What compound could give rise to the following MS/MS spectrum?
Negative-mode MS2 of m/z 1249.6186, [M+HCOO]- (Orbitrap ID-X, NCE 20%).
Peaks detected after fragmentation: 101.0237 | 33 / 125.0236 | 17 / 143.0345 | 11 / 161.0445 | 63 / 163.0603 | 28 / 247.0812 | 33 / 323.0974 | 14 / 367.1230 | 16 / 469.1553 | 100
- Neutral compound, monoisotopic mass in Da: 1204.6241
- Determine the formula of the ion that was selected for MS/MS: C60H97O27-
- Formula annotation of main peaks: 469.1553 C18H29O14-, 247.0812 C10H15O7-, 163.0603 C6H11O5-, 161.0445 C6H9O5-, 101.0237 C4H5O3-
- Which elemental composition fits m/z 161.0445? C6H9O5-
- What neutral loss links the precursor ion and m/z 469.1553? C42H68O13
- Which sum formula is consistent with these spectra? C59H96O25
- Compute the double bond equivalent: 12
- What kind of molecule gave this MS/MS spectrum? Lipids and lipid-like molecules / Prenol lipids
- Predicted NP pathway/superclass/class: Terpenoids > Triterpenoids
- Which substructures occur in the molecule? ester; alcohol; glycoside
- Molecular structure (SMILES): CC1OC(OC2C(CO)OC(OCC3OC(OC(=O)C45CCC(C)(C)CC4C4=CCC6C7(C)CCC(OC8OCC(O)C(O)C8OC8OC(C)C(O)C(O)C8O)C(C)(C)C7CCC6(C)C4(C)CC5)C(O)C(O)C3O)C(O)C2O)C(O)C(O)C1O
- Putative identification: Hederasaponin B
- Where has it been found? Hedera helix, Eleutherococcus senticosus, Anemone flaccida, Pulsatilla cernua and 11 more
